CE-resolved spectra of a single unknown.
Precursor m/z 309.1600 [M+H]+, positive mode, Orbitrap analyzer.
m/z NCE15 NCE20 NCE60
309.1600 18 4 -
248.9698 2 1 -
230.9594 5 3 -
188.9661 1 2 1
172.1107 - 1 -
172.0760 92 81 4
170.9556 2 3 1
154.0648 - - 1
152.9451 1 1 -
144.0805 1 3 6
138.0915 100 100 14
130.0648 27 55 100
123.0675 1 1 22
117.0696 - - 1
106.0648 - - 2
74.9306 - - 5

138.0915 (C8H12NO+) rules the low-energy spectrum, and 130.0648 (C9H8N+) rules the high-energy one.
FORMULA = C19H20N2O2
SMILES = COc1ccc(C)cc1NC(=O)CCc1cccc2[nH]ccc12
NAME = 3-(1H-INDOL-4-YL)-N-(2-METHOXY-5-METHYLPHENYL)PROPANAMIDE
